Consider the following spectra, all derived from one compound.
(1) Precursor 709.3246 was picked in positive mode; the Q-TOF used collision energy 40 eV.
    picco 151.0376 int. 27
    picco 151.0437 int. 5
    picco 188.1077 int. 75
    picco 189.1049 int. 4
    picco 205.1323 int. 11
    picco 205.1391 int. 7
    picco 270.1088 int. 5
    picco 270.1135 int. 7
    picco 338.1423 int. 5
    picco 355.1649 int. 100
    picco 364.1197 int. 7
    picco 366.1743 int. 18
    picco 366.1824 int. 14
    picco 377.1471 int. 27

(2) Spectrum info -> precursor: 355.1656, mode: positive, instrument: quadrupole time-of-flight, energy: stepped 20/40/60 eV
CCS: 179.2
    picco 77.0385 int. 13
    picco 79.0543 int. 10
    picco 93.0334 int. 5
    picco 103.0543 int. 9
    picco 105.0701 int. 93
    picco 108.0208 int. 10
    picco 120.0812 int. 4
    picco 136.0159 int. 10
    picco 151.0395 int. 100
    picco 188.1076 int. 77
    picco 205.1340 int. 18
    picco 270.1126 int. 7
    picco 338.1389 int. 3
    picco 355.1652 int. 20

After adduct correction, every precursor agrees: 354.1587 from 709.3246 as [2M+H]+; 354.1583 from 355.1656 as [M+H]+.
What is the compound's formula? C20H22N2O4
Which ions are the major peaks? from the [M+H]+ precursor, 205.1340 C12H17N2O+; 188.1076 C12H14NO+; 151.0395 C8H7O3+; 105.0701 C8H9+; 77.0385 C6H5+
Top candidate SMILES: COc1cccc(C(=O)NCc2cccc(CN3CCCC3=O)c2)c1O
